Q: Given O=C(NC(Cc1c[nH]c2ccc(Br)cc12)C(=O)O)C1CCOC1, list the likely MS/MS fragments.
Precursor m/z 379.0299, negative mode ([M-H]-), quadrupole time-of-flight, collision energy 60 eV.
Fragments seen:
(74.026, 15)
(78.919, 100)
(84.046, 9)
(84.057, 2)
(98.061, 11)
(110.063, 3)
(154.050, 4)
(193.961, 14)
(207.977, 3)
(219.977, 2)
Ion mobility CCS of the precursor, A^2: 180.0
